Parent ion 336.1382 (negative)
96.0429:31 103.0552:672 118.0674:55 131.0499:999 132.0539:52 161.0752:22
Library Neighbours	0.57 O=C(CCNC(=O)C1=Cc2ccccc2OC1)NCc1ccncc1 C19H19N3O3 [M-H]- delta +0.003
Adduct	[M-H]-
Formula	C19H19N3O3
Fragments	131.0499 C9H7O-; 118.0674 C8H8N-; 103.0552 C8H7-
Name	N-{1-[4-(carbamoylamino)phenyl]ethyl}-3-methyl-1-benzofuran-2-carboxamide
Smiles	c1cc(C(C)NC(=O)c2oc3ccccc3c2C)ccc1NC(N)=O
Instrument	Bruker timsTOF Pro 2
Collision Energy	40 eV
Ccs	191.1
